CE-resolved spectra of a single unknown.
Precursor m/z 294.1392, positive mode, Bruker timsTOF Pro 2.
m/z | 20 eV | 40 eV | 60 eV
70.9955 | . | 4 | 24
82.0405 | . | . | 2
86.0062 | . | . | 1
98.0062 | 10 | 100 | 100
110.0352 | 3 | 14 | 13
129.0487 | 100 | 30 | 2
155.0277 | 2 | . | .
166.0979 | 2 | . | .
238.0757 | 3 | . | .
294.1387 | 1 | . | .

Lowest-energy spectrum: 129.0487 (C5H9N2S+) on top. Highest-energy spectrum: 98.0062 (C4H4NS+) on top.
ADDUCT	[M+H]+
FRAGMENTS	129.0487 C5H9N2S+, 110.0352 C4H4N3O+, 98.0062 C4H4NS+
FORMULA	C13H19N5OS
SMILES	CN(Cc1cscn1)C(=O)Nc1cnn(C(C)(C)C)c1
